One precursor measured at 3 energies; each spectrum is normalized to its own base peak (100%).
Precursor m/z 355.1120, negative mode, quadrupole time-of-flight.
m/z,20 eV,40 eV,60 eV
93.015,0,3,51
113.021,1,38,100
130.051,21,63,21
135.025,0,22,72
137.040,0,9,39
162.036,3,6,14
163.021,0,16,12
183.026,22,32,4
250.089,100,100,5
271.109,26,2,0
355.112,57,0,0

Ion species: [M-H]-. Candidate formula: C16H18F2N2O5. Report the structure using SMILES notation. CC(=O)NC(CC(=O)N1CCOCC1C(=O)O)c1c(F)cccc1F.
